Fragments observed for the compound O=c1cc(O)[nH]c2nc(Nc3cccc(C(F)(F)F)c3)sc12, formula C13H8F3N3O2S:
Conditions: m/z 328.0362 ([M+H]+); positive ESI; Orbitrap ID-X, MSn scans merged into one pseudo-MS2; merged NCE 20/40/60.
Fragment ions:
pico 56.979 intens. 8,
pico 83.990 intens. 4,
pico 84.974 intens. 26,
pico 129.012 intens. 41,
pico 145.026 intens. 3,
pico 157.007 intens. 4,
pico 167.041 intens. 2,
pico 187.048 intens. 3,
pico 204.009 intens. 5,
pico 308.030 intens. 4,
pico 328.036 intens. 100
